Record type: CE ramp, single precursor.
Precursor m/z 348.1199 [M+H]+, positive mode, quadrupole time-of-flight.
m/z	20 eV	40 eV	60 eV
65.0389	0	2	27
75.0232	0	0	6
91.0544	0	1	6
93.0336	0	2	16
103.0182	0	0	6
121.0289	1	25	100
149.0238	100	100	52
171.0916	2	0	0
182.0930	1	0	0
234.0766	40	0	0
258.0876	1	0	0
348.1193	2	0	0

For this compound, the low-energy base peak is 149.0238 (C8H5O3+) and the high-energy base peak is 121.0289 (C7H5O2+).
Deduce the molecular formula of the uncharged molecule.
C16H17N3O6
Deduced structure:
c1cc(C(=O)O)cc(C(=O)N2CCOCC2c2noc(COC)n2)c1
